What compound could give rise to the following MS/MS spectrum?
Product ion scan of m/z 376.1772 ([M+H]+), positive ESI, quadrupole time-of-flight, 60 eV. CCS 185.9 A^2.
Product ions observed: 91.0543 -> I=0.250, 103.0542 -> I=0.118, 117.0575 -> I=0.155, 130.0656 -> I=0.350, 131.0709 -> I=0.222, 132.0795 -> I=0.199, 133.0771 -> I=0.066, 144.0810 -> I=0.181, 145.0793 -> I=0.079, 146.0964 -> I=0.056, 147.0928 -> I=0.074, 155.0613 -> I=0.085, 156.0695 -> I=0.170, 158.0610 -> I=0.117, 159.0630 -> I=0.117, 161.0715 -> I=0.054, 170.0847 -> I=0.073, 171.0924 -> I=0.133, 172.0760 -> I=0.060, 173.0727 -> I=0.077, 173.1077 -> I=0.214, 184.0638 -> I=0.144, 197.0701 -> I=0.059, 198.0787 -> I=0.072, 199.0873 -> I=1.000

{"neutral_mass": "375.1695", "precursor_ion": "C21H22N5O2+", "formula": "C21H21N5O2", "rdbe": "14", "groups": "amide; urea; benzene ring; pyrazole", "smiles": "Cc1cccc(-n2ncc(C(=O)Nc3cccc(N4CCNC4=O)c3)c2C)c1"}
